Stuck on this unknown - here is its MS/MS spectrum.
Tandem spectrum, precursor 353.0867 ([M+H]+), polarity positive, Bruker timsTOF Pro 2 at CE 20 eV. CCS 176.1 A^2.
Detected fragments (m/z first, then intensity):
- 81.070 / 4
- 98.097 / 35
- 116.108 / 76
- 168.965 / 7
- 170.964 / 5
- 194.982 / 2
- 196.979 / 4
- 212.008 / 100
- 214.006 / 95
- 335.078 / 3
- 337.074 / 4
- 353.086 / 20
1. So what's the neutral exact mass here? 352.0786
2. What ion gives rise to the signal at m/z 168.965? C7H6Br+
3. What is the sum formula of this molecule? C16H21BrN2O2
4. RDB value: 7
5. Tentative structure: c1cc(Br)ccc1C1CC1NC(=O)NC1CCCCC1O
